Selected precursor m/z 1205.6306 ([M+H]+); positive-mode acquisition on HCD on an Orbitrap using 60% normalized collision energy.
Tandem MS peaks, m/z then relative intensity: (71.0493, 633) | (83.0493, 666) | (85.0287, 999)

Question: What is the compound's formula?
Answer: C59H96O25
Question: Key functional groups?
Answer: ester; alcohol; glycoside; steroid-type tetracycle
Question: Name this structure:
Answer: Cussosaponin C
Question: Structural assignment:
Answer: C=C(C)C1CCC2(C(=O)OC3OC(COC4OC(CO)C(OC5OC(C)C(O)C(O)C5O)C(O)C4O)C(O)C(O)C3O)CCC3(C)C(CCC4C5(C)CCC(OC6OCC(O)C(O)C6OC6OC(C)C(O)C(O)C6O)C(C)(C)C5CCC43C)C12
Question: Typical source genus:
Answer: Pulsatilla
